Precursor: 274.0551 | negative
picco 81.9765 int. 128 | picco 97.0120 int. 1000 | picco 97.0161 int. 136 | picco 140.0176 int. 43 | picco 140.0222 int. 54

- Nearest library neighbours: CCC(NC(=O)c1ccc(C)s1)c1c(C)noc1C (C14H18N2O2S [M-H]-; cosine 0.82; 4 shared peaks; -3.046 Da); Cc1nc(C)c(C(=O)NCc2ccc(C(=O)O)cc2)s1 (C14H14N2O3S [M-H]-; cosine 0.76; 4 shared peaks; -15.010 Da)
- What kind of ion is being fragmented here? [M-H]-
- what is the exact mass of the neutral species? 275.0616
- Possible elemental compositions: C12H7F2N5O (+1.9 ppm), C14H13NO3S (+2.8 ppm), C9H14ClN5OS (+5.9 ppm), C9H13F4NO2S (+7.5 ppm); 33 CHNOPSFCl formulas within 10 ppm
- What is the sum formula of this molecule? C14H13NO3S
- Identify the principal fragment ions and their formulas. 140.0176 C6H6NOS-; 97.0120 C5H5S-
- Groups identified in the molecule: carboxylic acid; amide; benzene ring; thiophene
- Proposed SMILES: Cc1cscc1C(=O)NCc1ccc(C(=O)O)cc1
- Instrument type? Bruker timsTOF Pro 2
- Which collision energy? 60 eV
- CCS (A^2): 177.0
